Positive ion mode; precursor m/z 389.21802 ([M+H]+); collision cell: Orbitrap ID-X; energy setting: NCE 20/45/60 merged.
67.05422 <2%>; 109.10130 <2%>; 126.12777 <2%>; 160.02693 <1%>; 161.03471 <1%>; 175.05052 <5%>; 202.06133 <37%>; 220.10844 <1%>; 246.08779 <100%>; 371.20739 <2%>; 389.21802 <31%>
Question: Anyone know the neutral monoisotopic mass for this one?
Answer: 388.2111
Question: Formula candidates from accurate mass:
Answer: C18H30F2N4OS (-0.2 ppm), C20H28N4O4 (-0.8 ppm), C11H30FN8O4P (-1.1 ppm), C22H35Cl2F (+2.0 ppm), C13H28N10O2S (-2.6 ppm); 36 CHNOPSFCl formulas within 5 ppm
Question: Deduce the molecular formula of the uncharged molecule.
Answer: C20H28N4O4
Question: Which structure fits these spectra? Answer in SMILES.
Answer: C1CCCC(O)(CNC(=O)Nc2ccc3nc(N4CCOCC4)oc3c2)CC1
